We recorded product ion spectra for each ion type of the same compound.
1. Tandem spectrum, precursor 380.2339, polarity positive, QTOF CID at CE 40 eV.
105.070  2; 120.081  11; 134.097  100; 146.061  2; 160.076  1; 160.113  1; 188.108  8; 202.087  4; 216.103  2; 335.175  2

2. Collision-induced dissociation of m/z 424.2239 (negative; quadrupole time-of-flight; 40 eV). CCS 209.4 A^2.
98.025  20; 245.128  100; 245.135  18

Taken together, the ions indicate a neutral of 379.2266 from 380.2339 as [M+H]+, 379.2257 from 424.2239 as [M+HCOO]-.
Question: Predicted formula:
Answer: C23H29N3O2
Question: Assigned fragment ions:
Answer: from the [M+HCOO]- precursor, 245.128 C14H17N2O2-, 98.025 C4H4NO2-
Question: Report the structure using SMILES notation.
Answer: Cc1cccc(N2CC(C(=O)NCC(c3ccccc3)N(C)C)CC2=O)c1C
